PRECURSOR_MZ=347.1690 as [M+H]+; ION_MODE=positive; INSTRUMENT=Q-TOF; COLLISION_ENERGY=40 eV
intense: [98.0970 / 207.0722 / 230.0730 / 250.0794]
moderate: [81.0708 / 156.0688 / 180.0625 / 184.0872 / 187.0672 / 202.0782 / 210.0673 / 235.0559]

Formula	C18H20F2N4O
Groups	urea; benzene ring; pyrazole
Smiles	Cc1ccccc1-n1ncc(NC(=O)NC23CCCC2C3)c1C(F)F
